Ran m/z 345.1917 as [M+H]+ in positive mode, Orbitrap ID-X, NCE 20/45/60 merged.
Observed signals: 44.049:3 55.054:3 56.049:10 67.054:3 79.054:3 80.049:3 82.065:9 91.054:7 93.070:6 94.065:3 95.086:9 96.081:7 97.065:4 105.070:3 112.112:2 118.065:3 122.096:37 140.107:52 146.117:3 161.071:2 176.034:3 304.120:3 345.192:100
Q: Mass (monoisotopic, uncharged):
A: 344.1848
Q: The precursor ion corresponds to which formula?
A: C18H25N4O3+
Q: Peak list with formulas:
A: 140.107 C8H14NO+, 122.096 C8H12N+, 96.081 C6H10N+, 95.086 C7H11+, 93.070 C7H9+, 91.054 C7H7+, 82.065 C5H8N+, 56.049 C3H6N+
Q: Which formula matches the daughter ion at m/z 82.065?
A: C5H8N+
Q: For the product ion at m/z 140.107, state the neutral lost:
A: C10H11N3O2
Q: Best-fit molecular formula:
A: C18H24N4O3
Q: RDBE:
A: 9
Q: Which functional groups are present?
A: amide, imide, secondary amine, urea, benzene ring, piperidine
Q: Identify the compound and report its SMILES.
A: CC1(c2cccc(NC(=O)CCC3CCNCC3)c2)NC(=O)NC1=O
